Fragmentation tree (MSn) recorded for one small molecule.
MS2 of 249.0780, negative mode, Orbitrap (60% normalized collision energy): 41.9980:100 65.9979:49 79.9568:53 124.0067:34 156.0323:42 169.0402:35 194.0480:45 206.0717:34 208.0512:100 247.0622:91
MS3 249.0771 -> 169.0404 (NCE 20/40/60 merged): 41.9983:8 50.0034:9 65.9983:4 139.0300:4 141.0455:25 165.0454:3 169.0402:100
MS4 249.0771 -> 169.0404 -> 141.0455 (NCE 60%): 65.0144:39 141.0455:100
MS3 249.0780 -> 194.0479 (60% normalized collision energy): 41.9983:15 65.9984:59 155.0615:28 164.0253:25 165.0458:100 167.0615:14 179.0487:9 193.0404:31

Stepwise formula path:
C14H9N4O- -(C2H3N2)-> C12H6N2O-
{"adduct": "[M-H]-", "formula": "C14H10N4O", "smiles": "c1cc2nccn2cc1-c1cc(C#N)c(=O)[nH]c1C", "name": "Olprinone"}
